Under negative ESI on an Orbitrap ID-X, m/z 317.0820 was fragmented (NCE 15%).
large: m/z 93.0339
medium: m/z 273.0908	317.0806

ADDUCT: [M-H]-
CANDIDATE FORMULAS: C20H14O4 (+0.2 ppm), C8H15ClN10S (+0.7 ppm), C21H10N4 (-4.0 ppm), C12H19Cl2F3N2 (+4.8 ppm); 38 CHNOPSFCl formulas within 5 ppm
FORMULA: C20H14O4
NEUTRAL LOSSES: CO2 (carbon dioxide) to 273.0908
CLASS: Benzofurans / Benzofuranones
SMILES: Oc1ccc(C2(c3ccc(O)cc3)OC(=O)c3ccccc32)cc1
NAME: phenolphthalein
